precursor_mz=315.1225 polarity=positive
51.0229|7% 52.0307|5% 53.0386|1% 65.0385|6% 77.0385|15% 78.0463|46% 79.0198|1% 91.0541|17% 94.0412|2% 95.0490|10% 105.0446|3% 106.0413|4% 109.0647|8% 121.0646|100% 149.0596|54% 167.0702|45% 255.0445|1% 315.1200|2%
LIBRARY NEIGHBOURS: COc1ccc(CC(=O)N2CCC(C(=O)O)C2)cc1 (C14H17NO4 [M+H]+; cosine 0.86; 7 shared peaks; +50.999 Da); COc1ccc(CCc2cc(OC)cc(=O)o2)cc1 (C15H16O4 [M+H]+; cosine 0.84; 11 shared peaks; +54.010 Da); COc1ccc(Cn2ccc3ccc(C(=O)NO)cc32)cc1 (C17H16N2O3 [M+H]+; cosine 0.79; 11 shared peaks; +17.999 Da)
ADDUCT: [M+H]+
FORMULA: C18H18O5
FRAGMENTS: 167.0702 C9H11O3+; 149.0596 C9H9O2+; 121.0646 C8H9O+; 91.0541 C7H7+; 78.0463 C6H6+
GROUPS: ester; ketone; methoxy; benzene ring
SMILES: COc1ccc(CC(=O)OCC(=O)c2ccc(OC)cc2)cc1
INSTRUMENT: Orbitrap ID-X, MSn scans merged into one pseudo-MS2
COLLISION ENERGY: merged NCE 15/20/40/60
